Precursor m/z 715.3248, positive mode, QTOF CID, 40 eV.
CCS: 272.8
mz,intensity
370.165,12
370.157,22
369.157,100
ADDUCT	[2M+Na]+
NEUTRAL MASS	346.1681
FORMULA	C22H22N2O2
RDBE	13
